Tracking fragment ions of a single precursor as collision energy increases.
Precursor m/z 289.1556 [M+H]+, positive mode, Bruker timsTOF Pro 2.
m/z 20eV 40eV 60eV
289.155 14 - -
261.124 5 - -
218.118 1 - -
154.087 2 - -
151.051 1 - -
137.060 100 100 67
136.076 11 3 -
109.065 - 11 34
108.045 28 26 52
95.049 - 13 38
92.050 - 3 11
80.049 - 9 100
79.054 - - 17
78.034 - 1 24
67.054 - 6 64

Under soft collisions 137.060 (C8H9O2+) leads; under hard collisions 80.049 (C5H6N+) leads.
Fragments: 137.060 C8H9O2+; 136.076 C8H10NO+; 109.065 C7H9O+; 108.045 C6H6NO+; 95.049 C6H7O+; 92.050 C6H6N+; 80.049 C5H6N+; 79.054 C6H7+
Formula: C16H20N2O3
Smiles: CCOc1ncccc1CNC(=O)c1c(C)oc(C)c1C
